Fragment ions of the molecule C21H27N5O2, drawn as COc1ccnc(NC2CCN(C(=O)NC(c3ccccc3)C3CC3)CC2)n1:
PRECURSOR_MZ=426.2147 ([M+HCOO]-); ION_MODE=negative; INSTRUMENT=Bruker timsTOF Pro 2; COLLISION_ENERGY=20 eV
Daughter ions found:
m/z: 206.0608, abundance: 13; m/z: 207.1259, abundance: 94, label: C10H15N4O-; m/z: 380.2088, abundance: 100, label: C21H26N5O2-
Collision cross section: 213.3
